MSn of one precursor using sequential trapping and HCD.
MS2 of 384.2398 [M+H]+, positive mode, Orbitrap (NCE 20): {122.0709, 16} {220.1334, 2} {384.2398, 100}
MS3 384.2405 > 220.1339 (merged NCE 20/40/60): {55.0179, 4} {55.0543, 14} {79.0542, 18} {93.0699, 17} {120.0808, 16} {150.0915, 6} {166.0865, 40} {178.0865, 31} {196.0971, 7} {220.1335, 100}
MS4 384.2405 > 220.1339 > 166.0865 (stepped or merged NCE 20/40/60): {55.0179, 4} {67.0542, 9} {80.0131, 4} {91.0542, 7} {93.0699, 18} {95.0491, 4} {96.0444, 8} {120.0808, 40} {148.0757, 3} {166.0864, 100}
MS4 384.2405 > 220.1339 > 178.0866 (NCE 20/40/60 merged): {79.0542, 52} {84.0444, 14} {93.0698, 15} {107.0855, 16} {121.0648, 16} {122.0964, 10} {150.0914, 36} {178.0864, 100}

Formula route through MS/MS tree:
C21H30N5O2+ -(C8H12N4)-> C13H18NO2+ -(C4H6)-> C9H12NO2+
C21H30N5O2+ -(C8H12N4)-> C13H18NO2+ -(C3H6)-> C10H12NO2+
Question: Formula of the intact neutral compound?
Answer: C21H29N5O2
Question: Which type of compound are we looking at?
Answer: Organoheterocyclic compounds > Diazinanes > Piperazines
Question: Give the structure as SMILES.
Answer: O=C1C2C3CCC(C3)C2C(=O)N1CCCCN1CCN(c2ncccn2)CC1
Question: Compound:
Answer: Tandospirone
